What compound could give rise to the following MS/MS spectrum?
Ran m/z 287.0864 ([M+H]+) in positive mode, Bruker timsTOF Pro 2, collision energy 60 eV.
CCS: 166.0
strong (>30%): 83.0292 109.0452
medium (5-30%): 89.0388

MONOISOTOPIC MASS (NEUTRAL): 286.0787
What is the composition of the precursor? C12H16FN2O3S+
Top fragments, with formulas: 109.0452 C7H6F+, 89.0388 C7H5+
Annotate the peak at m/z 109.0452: C7H6F+
Neutral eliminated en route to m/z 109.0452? C5H10N2O3S
Do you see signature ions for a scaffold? 109.0452 = fluorobenzyl
What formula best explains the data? C12H15FN2O3S
Hydrogen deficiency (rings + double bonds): 6
What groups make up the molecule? lactam; sulfonamide; benzene ring; aryl fluoride
Elucidated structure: Cc1cc(S(=O)(=O)NC2CCC(=O)NC2)ccc1F
